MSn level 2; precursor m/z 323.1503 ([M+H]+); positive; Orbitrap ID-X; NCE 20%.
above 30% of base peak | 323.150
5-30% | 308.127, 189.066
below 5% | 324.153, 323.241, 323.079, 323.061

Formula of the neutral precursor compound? C18H18N4O2
Interpreted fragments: 308.127 C17H16N4O2+; 189.066 C10H9N2O2+
Which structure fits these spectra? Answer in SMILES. COc1c2ccc(C(=O)N3CCCc4cnccc43)cc2nn1C
